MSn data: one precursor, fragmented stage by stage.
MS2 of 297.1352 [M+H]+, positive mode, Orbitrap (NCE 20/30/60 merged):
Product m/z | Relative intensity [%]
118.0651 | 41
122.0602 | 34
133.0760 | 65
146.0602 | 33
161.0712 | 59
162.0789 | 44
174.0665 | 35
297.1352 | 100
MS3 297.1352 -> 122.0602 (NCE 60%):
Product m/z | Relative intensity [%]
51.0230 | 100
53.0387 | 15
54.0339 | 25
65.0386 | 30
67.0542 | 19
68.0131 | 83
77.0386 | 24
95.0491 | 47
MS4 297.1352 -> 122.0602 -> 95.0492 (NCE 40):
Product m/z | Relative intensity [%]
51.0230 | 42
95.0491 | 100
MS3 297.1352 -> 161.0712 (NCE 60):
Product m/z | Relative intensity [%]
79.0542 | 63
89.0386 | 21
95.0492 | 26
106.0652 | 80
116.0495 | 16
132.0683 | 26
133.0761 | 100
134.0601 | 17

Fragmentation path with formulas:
C16H17N4O2+ -(C9H9N3O)-> C7H8NO+ -(CHN)-> C6H7O+
C16H17N4O2+ -(C7H8N2O)-> C9H9N2O+
Q: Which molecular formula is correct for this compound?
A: C16H16N4O2
Q: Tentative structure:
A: Cc1cc(N=Nc2ccc3c(c2)CCC(=O)N3)c(N)cc1O
